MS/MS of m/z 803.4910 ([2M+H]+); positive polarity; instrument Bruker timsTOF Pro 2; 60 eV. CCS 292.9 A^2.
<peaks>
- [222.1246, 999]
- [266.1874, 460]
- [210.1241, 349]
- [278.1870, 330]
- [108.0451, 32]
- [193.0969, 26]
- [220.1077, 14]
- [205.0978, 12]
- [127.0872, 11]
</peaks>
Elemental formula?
C21H31N5O3
What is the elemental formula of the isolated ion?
C42H63N10O6+
Assigned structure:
Cn1cccc1C(=O)NCC1CC(=O)N(C(C)(C)C)C1c1cnn(CCOC)c1
